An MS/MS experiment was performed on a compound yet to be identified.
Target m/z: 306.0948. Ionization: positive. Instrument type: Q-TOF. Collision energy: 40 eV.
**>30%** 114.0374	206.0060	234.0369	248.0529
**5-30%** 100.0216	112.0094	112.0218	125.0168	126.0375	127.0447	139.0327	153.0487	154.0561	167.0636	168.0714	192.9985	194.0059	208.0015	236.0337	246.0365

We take [M+H]+, so the intact neutral weighs 306.0948 - 1.0073 = 305.0875 Da.
Formula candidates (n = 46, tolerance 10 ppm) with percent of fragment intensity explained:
C9H13F2N7OS +1.6 ppm, 92%
C11H19N3O3S2 +2.4 ppm, 95%
C8H15ClF3N5O2 +2.9 ppm, 77%
C9H21FNO5PS +4.3 ppm, 88%
C12H12FN7S +5.3 ppm, 95%
Spectrum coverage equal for C11H19N3O3S2 and C12H12FN7S. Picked C11H19N3O3S2, +2.4 ppm, RDBE 4.
Subformula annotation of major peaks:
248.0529 C8H14N3O2S2+, loss of C3H6O
234.0369 C7H12N3O2S2+, loss of C4H8O
206.0060 C5H8N3O2S2+, loss of C6H12O
154.0561 C7H10N2S+, loss of C4H10NO3S
153.0487 C7H9N2S+, loss of C4H11NO3S
Our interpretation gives 2-[cyclopropyl(4-hydroxybutyl)amino]-4-methyl-1,3-thiazole-5-sulfonamide (C11H19N3O3S2): Cc1nc(N(CCCCO)C2CC2)sc1S(N)(=O)=O
